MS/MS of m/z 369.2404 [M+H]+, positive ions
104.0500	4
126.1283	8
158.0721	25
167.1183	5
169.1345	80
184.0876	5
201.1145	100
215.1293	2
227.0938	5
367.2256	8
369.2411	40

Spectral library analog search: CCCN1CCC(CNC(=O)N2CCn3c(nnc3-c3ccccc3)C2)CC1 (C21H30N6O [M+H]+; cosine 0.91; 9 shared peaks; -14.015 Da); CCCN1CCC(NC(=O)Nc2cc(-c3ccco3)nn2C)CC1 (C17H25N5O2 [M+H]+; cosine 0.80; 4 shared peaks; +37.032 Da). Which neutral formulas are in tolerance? C20H28N6O (+1.8 ppm), C24H32O3 (-5.5 ppm), C18H38Cl2N2O (-8.1 ppm); 35 CHNOPSFCl formulas within 10 ppm. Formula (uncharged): C20H28N6O. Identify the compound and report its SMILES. CN1CCC(CCNC(=O)N2CCn3c(nnc3-c3ccccc3)C2)CC1. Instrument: Bruker timsTOF Pro 2. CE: 40 eV. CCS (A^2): 183.5.
